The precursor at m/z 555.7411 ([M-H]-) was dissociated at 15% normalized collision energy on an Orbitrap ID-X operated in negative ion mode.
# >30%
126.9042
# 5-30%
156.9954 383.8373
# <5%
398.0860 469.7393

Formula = C9H6I3NO3
Precursor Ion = C9H5I3NO3-
Fragments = 469.7393 C6H3I3N-; 383.8373 C8H4I2NO-
Class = Benzene and substituted derivatives / Benzoic acids and derivatives
Name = Acetrizoic acid
Smiles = CC(=O)Nc1c(I)cc(I)c(C(=O)O)c1I
